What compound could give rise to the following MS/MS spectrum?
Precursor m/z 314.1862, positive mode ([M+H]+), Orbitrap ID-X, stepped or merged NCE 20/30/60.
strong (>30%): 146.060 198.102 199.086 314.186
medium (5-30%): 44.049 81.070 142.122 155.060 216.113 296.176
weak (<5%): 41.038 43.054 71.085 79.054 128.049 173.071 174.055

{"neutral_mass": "313.1790", "precursor_ion": "C18H24N3O2+", "fragments": "216.113 C12H14N3O+; 199.086 C12H11N2O+; 198.102 C12H12N3+", "formula": "C18H23N3O2", "rdbe": "9", "groups": "amide; benzene ring; pyridine", "smiles": "CC(C)CCC(=O)NCCNC(=O)c1ccc2ccccc2n1"}
